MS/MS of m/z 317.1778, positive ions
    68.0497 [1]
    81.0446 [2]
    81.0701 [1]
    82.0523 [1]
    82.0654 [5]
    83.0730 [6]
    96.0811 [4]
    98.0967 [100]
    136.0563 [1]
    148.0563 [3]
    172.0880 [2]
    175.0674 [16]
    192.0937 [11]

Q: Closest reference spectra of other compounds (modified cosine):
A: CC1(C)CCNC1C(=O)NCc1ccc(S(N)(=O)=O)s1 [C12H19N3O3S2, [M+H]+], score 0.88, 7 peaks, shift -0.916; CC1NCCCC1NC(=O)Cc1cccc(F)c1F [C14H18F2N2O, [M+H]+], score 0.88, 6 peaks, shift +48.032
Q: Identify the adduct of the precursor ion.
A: [M+H]+
Q: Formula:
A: C17H21FN4O
Q: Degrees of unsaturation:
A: 9
Q: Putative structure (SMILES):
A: C1(C(=O)Nc2cnn(-c3ccccc3F)c2C)NCCC1(C)C
Q: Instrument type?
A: Bruker timsTOF Pro 2
Q: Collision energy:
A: 40 eV
Q: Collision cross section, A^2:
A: 183.9
